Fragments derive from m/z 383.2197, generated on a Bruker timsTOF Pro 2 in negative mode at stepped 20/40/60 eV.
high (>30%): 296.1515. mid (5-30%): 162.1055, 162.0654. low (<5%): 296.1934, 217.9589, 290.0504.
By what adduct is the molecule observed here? [M-H]-
Formula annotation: C20H28N6O2
Structure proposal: C1CC(c2[nH]ncc2CN2CCOCC2)CN(C(=O)c2n[nH]c3c2CCC3)C1
